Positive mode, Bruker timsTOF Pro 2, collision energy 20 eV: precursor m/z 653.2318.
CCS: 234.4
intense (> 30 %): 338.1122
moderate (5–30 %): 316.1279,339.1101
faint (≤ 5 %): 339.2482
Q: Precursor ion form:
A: [2M+Na]+
Q: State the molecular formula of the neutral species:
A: C16H17N3O4
